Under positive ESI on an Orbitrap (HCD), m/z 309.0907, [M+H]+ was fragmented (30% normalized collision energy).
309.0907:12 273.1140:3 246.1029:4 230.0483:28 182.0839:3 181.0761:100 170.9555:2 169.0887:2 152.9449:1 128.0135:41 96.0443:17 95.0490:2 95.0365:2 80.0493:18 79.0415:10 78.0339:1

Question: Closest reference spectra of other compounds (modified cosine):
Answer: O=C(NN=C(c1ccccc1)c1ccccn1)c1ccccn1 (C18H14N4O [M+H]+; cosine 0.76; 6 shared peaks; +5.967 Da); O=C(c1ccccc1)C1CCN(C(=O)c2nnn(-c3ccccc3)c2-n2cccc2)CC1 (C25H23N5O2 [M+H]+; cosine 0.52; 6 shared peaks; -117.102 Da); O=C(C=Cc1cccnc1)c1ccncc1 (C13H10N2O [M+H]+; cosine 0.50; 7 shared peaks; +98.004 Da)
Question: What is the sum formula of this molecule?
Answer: C17H13ClN4
Question: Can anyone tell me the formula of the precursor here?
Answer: C17H14ClN4+
Question: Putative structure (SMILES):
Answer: c1(C(=NNc2ccc(Cl)cn2)c2ccccc2)ccccn1
Question: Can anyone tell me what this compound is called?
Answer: JIB 04
